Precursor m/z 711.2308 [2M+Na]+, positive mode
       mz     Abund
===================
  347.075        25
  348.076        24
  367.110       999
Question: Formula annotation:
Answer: C15H21FN2O4S
Question: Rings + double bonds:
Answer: 6
Question: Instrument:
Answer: Bruker timsTOF Pro 2
Question: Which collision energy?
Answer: 20 eV
Question: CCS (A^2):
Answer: 247.2
